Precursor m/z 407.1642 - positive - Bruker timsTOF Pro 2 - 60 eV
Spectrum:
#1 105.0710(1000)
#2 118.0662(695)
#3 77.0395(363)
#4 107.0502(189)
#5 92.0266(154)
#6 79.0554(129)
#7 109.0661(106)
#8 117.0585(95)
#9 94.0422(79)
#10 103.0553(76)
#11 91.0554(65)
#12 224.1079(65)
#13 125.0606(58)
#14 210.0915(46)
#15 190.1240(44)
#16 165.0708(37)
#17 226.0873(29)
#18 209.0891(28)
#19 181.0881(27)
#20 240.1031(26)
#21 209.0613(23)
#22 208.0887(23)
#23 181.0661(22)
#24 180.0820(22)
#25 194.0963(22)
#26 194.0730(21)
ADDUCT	[M+H]+
FORMULA	C20H26N2O5S
SMILES	COc1ccc(OC)c(S(=O)(=O)NCc2ccccc2CN2CCC(O)C2)c1
